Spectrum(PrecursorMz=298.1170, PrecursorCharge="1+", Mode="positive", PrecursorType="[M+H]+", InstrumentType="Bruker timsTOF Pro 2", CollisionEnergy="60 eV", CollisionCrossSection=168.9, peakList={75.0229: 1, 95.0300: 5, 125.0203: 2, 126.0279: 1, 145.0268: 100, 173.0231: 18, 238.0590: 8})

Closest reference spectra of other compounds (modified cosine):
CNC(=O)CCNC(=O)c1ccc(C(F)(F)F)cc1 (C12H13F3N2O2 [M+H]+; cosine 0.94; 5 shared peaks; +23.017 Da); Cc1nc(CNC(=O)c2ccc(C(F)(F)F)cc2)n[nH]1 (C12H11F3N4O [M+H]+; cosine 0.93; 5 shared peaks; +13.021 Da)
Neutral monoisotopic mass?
297.1089
Candidate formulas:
C9H20N3O6P (+2.5 ppm), C14H14F3N3O (+2.8 ppm), C16H15N3O3 (-5.4 ppm), C11H18F3N3OS (-8.6 ppm), C9H17F2N5O2S (+8.8 ppm); 33 CHNOPSFCl formulas within 10 ppm
Top-ranked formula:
C14H14F3N3O
Candidate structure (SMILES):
CC(C)n1nccc1NC(=O)c1cccc(C(F)(F)F)c1
